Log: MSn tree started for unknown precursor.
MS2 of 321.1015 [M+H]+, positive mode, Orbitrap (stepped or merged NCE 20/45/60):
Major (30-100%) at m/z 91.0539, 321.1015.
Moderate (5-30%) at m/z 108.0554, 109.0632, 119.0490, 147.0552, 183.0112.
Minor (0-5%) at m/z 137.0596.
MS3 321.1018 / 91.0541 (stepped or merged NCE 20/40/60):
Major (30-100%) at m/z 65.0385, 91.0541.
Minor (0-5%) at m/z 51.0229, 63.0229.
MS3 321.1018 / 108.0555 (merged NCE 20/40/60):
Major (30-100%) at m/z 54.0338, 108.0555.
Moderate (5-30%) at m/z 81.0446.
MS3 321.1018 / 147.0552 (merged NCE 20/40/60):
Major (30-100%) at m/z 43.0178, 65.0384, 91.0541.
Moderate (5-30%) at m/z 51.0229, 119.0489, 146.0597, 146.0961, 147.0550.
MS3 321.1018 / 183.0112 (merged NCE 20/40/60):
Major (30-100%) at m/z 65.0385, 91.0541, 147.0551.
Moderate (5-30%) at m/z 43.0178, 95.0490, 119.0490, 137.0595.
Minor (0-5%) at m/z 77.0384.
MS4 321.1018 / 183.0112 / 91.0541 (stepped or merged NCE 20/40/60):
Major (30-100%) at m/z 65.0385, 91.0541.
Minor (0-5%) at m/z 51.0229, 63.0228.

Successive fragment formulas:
C14H17N4O3S+, minus C7H10N4O3S gives C7H7+
C14H17N4O3S+, minus C9H11NO3S gives C5H6N3+
C14H17N4O3S+, minus C6H10N4 gives C8H7O3S+, minus CO3S gives C7H7+
What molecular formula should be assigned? C14H16N4O3S. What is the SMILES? CC(=O)c1ccc(S(=O)(=O)N2CC(Cn3cncn3)C2)cc1.
